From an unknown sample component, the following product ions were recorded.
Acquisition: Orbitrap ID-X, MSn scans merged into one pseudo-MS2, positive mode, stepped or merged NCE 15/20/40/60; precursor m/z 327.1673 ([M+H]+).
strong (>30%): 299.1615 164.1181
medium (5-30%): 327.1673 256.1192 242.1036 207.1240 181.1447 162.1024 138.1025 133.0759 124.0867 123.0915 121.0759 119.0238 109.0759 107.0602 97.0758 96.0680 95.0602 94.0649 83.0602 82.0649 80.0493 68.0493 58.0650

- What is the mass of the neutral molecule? 326.1604
- Precursor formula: C15H19N8O+
- Write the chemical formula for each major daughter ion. 181.1447 C9H17N4+; 164.1181 C9H14N3+; 124.0867 C6H10N3+; 109.0759 C6H9N2+; 83.0602 C4H7N2+
- Elemental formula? C15H18N8O
- How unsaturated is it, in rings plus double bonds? 11
- Present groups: amide, tertiary amine, pyridine, pyrrolidine, imidazole
- Best-matching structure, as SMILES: CN1CC(NC(=O)c2ccn3nnnc3c2)C(c2cncn2C)C1
